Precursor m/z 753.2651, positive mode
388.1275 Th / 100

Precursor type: [2M+Na]+. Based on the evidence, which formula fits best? C20H19N3O4. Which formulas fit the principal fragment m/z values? 388.1275 C20H19N3NaO4+. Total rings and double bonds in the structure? 13. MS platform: Bruker timsTOF Pro 2. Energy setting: 40 eV. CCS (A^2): 257.6.
